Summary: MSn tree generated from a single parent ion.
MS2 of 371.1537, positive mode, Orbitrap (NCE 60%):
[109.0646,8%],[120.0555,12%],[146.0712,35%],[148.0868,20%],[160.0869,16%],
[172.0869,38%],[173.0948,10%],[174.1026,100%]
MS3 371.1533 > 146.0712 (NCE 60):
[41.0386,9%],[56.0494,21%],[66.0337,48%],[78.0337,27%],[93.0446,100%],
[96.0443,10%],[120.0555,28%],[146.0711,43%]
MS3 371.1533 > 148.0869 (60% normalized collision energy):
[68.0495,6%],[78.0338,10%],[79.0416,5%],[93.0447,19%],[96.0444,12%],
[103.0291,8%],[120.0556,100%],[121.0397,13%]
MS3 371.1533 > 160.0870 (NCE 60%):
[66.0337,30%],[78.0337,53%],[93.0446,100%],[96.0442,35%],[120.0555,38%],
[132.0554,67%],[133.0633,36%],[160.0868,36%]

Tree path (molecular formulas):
C19H23N4O2S+ -(C11H15NO2S)-> C8H8N3+
C19H23N4O2S+ -(C11H13NO2S)-> C8H10N3+
C19H23N4O2S+ -(C10H13NO2S)-> C9H10N3+
{"adduct": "[M+H]+", "formula": "C19H22N4O2S", "smiles": "CCn1c(C2CCN(S(=O)(=O)c3cccc(C)c3)C2)nc2cccnc21", "name": "3-{3-ETHYL-3H-IMIDAZO[4,5-B]PYRIDIN-2-YL}-1-(3-METHYLBENZENESULFONYL)PYRROLIDINE"}
